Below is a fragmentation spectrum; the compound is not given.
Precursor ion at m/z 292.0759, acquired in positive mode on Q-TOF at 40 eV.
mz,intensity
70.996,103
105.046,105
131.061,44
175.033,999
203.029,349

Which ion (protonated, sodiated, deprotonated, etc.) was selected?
[M+H]+
Q: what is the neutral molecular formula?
C13H13N3O3S
2D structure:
COC(=O)CNC(=O)Cc1csc(-c2cccnc2)n1
